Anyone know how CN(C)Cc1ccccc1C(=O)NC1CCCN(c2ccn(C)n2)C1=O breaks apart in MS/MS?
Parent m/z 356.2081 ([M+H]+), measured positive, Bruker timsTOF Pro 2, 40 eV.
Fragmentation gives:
> 119.0498;37 <C8H7O+>
> 146.0720;35 <C8H8N3+>
> 148.0883;6 <C8H10N3+>
> 150.1032;26 <C8H12N3+>
> 162.0922;100 <C10H12NO+>
> 174.0671;61 <C9H8N3O+>
> 273.1347;85
> 297.1344;7 <C16H17N4O2+>
